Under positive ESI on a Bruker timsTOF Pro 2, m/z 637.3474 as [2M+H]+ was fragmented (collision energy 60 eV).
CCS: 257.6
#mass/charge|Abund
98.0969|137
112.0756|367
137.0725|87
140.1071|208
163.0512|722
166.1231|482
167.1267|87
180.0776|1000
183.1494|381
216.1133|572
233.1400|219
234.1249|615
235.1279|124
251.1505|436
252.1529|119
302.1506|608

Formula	C16H22N4O3
Fragments	234.1249 C12H16N3O2+, 180.0776 C8H10N3O2+, 163.0512 C8H7N2O2+
Groups	amide, piperazine
Smiles	CC1(C)CN(C(=O)C2CC2)CCN1C(=O)c1cc(C(N)=O)c[nH]1
Name	5-(4-cyclopropanecarbonyl-2,2-dimethylpiperazine-1-carbonyl)-1H-pyrrole-3-carboxamide
